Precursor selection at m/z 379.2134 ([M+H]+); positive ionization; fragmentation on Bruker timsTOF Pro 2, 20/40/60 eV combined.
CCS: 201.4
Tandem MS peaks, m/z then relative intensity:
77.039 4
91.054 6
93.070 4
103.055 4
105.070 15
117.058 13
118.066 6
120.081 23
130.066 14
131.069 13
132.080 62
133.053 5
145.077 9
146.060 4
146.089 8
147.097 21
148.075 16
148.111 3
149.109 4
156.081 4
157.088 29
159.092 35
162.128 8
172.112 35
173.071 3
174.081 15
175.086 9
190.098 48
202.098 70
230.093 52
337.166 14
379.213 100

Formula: C22H26N4O2
Groups: amide, benzene ring
Smiles: Cc1ccc(C)c(-n2cnc(=O)n2CC(=O)Nc2c(C)cccc2C(C)C)c1
Name: 2-[2-(2,5-dimethylphenyl)-5-oxo-2,5-dihydro-1H-1,2,4-triazol-1-yl]-N-[2-methyl-6-(propan-2-yl)phenyl]acetamide
